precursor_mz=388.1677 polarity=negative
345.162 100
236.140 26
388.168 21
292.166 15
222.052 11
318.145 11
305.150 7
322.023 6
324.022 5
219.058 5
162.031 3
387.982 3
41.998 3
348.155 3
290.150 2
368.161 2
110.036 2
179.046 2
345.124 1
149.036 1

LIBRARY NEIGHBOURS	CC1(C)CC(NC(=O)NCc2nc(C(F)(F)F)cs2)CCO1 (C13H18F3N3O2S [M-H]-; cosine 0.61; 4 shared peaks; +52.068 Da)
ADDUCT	[M-H]-
NEUTRAL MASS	389.1762
FORMULA	C17H25F2N3O5
SMILES	C(CC)C(CCC)C(=O)Nc1ccn(C2OC(CO)C(O)C2(F)F)c(=O)n1
INSTRUMENT	Orbitrap ID-X
COLLISION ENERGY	20% (normalized)
